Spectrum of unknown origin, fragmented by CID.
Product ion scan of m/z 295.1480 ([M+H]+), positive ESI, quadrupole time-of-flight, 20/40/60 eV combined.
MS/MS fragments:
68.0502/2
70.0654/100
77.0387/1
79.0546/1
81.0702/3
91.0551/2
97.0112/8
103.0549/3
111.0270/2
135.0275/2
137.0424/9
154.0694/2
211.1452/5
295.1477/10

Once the [M+H]+ adduct is accounted for, M = 295.1480 - 1.0073 = 294.1407 Da.
10 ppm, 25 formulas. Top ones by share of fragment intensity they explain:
C15H22N2O2S +1.8 ppm, 100%
C12H23FN2O3S -2.1 ppm, 89%
C12H20F2N2O4 +5.5 ppm, 96%
C8H19FN8OS +7.0 ppm, 98%
Note: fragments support C15H22N2O2S best. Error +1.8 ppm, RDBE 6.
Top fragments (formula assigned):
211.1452 C11H19N2O2+, loss of C4H4S
137.0424 C8H9S+, loss of C7H14N2O2
97.0112 C5H5S+, loss of C10H18N2O2
70.0654 C4H8N+, loss of C11H15NO2S; pyrrolinium (proline/pyrrolidine immonium)
The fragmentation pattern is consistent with O=C(NC1CCC(O)CC1)N1CCCC1c1cccs1, formula C15H22N2O2S.
Without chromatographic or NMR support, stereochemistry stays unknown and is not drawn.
